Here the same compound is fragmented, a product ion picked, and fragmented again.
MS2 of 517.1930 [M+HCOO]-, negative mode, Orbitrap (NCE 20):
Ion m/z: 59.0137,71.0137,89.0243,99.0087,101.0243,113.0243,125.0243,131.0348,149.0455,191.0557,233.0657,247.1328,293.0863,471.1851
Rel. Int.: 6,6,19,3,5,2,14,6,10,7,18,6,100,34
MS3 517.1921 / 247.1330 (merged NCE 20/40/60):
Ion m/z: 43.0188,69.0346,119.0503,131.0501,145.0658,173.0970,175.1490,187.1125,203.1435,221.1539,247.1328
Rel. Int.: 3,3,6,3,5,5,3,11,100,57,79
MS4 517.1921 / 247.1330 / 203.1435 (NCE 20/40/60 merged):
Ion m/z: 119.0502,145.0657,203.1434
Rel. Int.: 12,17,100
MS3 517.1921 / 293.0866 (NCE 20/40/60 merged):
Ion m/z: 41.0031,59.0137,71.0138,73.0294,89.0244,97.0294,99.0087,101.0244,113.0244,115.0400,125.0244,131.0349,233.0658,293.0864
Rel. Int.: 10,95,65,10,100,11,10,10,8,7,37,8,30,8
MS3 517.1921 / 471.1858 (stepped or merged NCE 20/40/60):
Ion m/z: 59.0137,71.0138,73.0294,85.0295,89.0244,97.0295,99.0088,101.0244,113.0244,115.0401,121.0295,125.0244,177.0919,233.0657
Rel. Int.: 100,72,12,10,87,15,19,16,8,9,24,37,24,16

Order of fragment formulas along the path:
C23H33O13-, minus C8H14O10 gives C15H19O3-, minus CO2 gives C14H19O-
C23H33O13-, minus C12H16O4 gives C11H17O9-
C23H33O13-, minus CH2O2 gives C22H31O11-
{"formula": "C22H32O11", "smiles": "CC(C)=CCc1cc(OC2OC(COC3OCC(O)(CO)C3O)C(O)C(O)C2O)ccc1O"}
